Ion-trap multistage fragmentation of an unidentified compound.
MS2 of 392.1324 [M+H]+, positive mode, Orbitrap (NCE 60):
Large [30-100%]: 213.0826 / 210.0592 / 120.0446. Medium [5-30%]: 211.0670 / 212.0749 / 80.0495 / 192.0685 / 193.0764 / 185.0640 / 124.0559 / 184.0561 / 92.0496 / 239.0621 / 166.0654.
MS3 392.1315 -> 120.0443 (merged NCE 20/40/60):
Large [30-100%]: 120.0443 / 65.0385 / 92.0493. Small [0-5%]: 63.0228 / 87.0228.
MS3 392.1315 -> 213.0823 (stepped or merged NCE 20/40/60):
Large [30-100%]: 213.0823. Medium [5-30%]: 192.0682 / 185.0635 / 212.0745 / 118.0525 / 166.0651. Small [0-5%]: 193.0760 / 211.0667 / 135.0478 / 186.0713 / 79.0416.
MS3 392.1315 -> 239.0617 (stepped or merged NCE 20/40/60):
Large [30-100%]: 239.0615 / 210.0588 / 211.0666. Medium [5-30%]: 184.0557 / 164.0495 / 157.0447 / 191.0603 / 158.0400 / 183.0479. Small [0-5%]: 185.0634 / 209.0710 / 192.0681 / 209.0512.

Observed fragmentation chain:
C21H16F2N5O+ -(C14H10F2N4)-> C7H6NO+
1. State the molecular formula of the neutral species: C21H15F2N5O
2. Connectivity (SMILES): c1cnccc1-c1c(C(=O)Nc2cccc(F)c2C)nnn1-c1ccccc1F
3. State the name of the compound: N-(3-fluoro-2-methylphenyl)-1-(2-fluorophenyl)-5-(pyridin-4-yl)-1H-1,2,3-triazole-4-carboxamide
